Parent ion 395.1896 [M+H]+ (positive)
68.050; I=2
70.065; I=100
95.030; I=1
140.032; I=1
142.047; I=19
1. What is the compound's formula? C19H24F2N4O3
2. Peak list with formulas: 142.047 C7H6F2N+, 70.065 C4H8N+
3. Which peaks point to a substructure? 70.065 = pyrrolinium (proline/pyrrolidine immonium)
4. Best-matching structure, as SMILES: CC(C)NC(=O)N1CCCC1C(=O)NC1CCN(c2c(F)cccc2F)C1=O
5. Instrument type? Bruker timsTOF Pro 2
6. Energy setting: 60 eV
7. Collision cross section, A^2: 191.2
